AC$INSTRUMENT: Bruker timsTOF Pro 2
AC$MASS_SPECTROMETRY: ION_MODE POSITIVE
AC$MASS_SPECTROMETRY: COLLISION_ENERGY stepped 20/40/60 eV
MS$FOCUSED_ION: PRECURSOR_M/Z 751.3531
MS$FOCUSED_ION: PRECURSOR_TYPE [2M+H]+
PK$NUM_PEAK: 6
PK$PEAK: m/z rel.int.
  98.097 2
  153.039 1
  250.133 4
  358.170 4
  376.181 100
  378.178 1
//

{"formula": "C18H25N5O2S", "fragments": "358.170 C18H24N5OS+", "groups": "amide; thiophene", "smiles": "C1CCCN(C(=O)Cn2cnc(NC(=O)c3ccc(C(C)C)s3)n2)CC1"}
